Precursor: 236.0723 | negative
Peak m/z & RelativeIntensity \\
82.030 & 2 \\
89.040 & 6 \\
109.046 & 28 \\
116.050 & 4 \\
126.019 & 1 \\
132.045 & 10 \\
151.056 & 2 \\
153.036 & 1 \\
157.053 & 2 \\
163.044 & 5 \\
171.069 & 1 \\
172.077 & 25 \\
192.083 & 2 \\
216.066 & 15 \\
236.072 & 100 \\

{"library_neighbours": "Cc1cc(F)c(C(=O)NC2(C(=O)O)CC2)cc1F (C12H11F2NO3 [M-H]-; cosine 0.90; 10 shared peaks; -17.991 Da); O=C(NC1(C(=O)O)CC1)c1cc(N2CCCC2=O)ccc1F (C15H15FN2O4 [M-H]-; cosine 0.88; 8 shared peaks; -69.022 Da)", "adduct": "[M-H]-", "formula": "C12H12FNO3", "precursor_ion": "C12H11FNO3-", "fragments": "216.066 C12H10NO3-, 172.077 C11H10NO-, 163.044 C9H6FNO-, 132.045 C8H6NO-, 116.050 C8H6N-, 109.046 C7H6F-, 89.040 C7H5-", "neutral_losses": "FH (hydrogen fluoride) to 216.066", "groups": "carboxylic acid; amide; benzene ring; aryl fluoride", "smiles": "c1(C(=O)NC2(C(=O)O)CC2)cc(C)ccc1F", "instrument": "Orbitrap ID-X", "collision_energy": "stepped or merged NCE 20/45"}
